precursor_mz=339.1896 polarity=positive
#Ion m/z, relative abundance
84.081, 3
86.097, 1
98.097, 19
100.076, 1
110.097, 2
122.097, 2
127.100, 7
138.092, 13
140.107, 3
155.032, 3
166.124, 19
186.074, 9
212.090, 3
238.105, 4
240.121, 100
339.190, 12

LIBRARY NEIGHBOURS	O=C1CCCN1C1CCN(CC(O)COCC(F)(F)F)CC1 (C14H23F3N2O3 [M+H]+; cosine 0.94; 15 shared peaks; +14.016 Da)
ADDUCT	[M+H]+
NEUTRAL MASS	338.1817
FORMULA	C15H25F3N2O3
DIAGNOSTIC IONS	84.081 = tetrahydropyridinium (piperidine type)
SMILES	O=C1CCCCN1C1CCN(CC(O)COCC(F)(F)F)CC1
INSTRUMENT	Bruker timsTOF Pro 2
COLLISION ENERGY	40 eV
CCS	174.4
